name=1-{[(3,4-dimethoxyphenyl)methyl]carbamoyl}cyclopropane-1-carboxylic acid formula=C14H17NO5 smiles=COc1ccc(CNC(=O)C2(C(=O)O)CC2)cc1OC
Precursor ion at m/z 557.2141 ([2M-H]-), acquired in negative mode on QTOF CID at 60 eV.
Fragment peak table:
strong (>30%): 150.0561 [C8H8NO2-]
medium (5-30%): 123.0464 [C7H7O2-] 135.0317 151.0658 [C8H9NO2-] 204.0659 [C11H10NO3-] 234.1120 [C13H16NO3-]
weak (<5%): 148.0400 [C8H6NO2-]
